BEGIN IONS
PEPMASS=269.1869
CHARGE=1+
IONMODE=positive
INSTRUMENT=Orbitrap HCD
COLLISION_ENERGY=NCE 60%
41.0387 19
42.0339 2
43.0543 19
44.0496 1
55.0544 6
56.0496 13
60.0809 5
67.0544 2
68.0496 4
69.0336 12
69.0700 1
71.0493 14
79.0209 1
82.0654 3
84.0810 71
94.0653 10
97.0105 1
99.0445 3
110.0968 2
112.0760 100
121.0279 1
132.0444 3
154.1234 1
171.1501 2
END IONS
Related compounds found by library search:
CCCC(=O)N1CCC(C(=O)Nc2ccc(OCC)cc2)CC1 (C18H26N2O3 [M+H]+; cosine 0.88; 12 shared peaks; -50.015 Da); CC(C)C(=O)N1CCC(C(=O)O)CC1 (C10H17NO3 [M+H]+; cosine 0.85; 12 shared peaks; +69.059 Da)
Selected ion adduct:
[M+H]+
neutral_monoisotopic_mass:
268.1787
What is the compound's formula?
C14H24N2O3
Informative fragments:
84.0810 = tetrahydropyridinium (piperidine type)
Molecular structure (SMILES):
CCCNC(=O)C1CCN(C(=O)C2CCOC2)CC1
